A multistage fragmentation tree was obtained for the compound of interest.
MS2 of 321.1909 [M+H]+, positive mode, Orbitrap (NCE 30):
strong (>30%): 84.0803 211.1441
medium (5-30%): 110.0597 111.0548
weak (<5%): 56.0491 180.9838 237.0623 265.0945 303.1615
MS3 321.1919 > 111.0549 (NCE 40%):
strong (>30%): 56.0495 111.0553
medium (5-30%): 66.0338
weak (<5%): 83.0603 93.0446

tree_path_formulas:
C16H25N4O3+ -(C11H18N2O2)-> C5H7N2O+
{"formula": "C16H24N4O3", "smiles": "Cc1cnc(OC2CCN(C(=O)NCC3CCCO3)CC2)nc1"}
